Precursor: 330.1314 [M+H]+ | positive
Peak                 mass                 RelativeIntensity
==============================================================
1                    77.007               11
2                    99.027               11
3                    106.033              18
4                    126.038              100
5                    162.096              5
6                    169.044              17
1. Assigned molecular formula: C14H23N3O2S2
2. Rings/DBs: 5
3. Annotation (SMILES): CCc1cnc(CNC(=O)N2CCS(=O)C(C)(C)CC2)s1
4. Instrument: Bruker timsTOF Pro 2
5. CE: 40 eV
6. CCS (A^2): 172.2
